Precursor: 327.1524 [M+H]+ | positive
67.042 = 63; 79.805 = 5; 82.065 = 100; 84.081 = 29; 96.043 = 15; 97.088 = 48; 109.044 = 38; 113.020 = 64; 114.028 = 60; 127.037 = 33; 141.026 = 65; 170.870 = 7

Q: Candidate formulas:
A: C16H20F2N2O3 (+2.8 ppm), C11H21ClF2N6O (+5.5 ppm), C17H27O2PS (-5.6 ppm), C9H23FN8S2 (-6.1 ppm), C11H19ClN10 (-9.6 ppm); 44 CHNOPSFCl formulas within 10 ppm
Q: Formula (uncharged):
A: C16H20F2N2O3
Q: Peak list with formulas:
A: 127.037 C7H5F2+, 114.028 C6H4F2+, 113.020 C6H3F2+, 109.044 C7H6F+, 97.088 C6H11N+, 84.081 C5H10N+, 82.065 C5H8N+, 67.042 C4H5N+
Q: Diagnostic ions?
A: 109.044 = fluorobenzyl, 84.081 = tetrahydropyridinium (piperidine type)
Q: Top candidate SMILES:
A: CC(Oc1ccc(F)c(F)c1)C(=O)N1CCC(CC(N)=O)CC1
Q: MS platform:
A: Bruker timsTOF Pro 2
Q: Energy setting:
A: 60 eV
Q: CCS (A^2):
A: 173.2
